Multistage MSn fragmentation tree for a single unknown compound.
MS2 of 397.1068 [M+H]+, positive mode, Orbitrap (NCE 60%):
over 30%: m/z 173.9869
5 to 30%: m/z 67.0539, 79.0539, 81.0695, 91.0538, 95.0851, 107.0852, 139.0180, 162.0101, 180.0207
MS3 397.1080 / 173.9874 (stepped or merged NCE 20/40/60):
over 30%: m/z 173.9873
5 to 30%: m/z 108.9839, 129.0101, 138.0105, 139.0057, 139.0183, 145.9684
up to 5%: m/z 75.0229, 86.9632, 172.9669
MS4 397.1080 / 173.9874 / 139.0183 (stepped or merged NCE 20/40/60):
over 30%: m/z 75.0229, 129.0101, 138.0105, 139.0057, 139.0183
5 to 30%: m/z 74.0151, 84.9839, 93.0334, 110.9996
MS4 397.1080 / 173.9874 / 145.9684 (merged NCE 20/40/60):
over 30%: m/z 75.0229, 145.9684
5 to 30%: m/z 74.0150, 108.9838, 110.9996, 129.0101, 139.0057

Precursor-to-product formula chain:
C19H23Cl2N2O3+, minus C12H17NO3 gives C7H6Cl2N+, minus Cl gives C7H6ClN+
C19H23Cl2N2O3+, minus C12H17NO3 gives C7H6Cl2N+, minus CH2N gives C6H4Cl2+
1. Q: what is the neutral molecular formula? C19H22Cl2N2O3
2. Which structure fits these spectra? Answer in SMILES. O=C(C1CC(=O)N(c2cc(Cl)cc(Cl)c2)C1)N1CC(C2CCOCC2)C1
